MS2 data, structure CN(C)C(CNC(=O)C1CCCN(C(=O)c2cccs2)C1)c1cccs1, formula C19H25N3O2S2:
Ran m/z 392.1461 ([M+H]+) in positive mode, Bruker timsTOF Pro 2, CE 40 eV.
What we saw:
94.065 2.6 C6H8N+ | 97.011 3.6 C5H5S+ |
110.990 100.0 C5H3OS+ | 112.986 4.6 |
138.055 2.3 C7H8NO2+ | 194.064 9.0 C10H12NOS+ |
222.059 23.1 C11H12NO2S+
Ion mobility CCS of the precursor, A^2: 183.8
